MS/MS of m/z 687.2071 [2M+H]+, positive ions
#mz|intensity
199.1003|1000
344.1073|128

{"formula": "C17H17N3O3S", "precursor_ion": "C34H35N6O6S2+", "instrument": "Bruker timsTOF Pro 2", "collision_energy": "40 eV", "ccs": "250.1"}
